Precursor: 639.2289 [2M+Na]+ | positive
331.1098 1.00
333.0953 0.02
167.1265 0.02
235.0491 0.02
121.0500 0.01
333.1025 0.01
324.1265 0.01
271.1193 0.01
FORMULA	C15H20N2O3S
RDBE	7
INSTRUMENT	Bruker timsTOF Pro 2
COLLISION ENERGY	20/40/60 eV combined
CCS	232.0
